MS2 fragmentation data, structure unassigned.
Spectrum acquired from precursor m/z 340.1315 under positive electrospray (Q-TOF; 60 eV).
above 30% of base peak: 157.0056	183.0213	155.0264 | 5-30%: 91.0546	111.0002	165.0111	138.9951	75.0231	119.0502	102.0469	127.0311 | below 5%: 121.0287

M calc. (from [M+H]+): 340.1315 - 1.0073 = 339.1242 Da
Formula: C17H22ClNO4, +1.4 ppm, RDBE 7 (one of 59 candidates at 10 ppm).
Reading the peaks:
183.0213 C9H8ClO2+, loss of C8H15NO2
165.0111 C9H6ClO+, loss of C8H17NO3
157.0056 C7H6ClO2+, loss of C10H17NO2
155.0264 C8H8ClO+, loss of C9H15NO3
138.9951 C7H4ClO+, loss of C10H19NO3
119.0502 C8H7O+, loss of C9H16ClNO3
111.0002 C6H4Cl+, loss of C11H19NO4
91.0546 C7H7+, loss of C10H16ClNO4; benzyl/tropylium
75.0231 C6H3+, loss of C11H20ClNO4
Substructure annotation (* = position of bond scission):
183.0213 *Cc1cc(Cl)c2c(c1)OCCO2
These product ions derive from CC1CC(C(=O)O)CC(C)N1Cc1cc(Cl)c2c(c1)OCCO2, molecular formula C17H22ClNO4.
